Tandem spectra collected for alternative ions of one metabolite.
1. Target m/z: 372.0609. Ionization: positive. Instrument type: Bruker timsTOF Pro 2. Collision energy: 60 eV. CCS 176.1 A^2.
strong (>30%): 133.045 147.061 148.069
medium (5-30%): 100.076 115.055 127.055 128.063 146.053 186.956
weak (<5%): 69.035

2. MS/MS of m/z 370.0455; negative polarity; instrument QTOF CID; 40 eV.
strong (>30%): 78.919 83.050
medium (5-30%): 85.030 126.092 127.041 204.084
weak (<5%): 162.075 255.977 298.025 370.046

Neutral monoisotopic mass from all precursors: 371.0536 from 372.0609 as [M+H]+; 371.0528 from 370.0455 as [M-H]-.
{"formula": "C16H19BrFNO3", "fragments": "from the [M-H]- precursor, 204.084 C12H11FNO-, 127.041 C6H7O3-, 126.092 C7H12NO-, 83.050 C5H7O-, 78.919 Br-", "smiles": "C(=O)(CC(C)CC(=O)O)N1CCCC1c1cc(F)cc(Br)c1", "name": "5-[2-(3-bromo-5-fluorophenyl)pyrrolidin-1-yl]-3-methyl-5-oxopentanoic acid"}
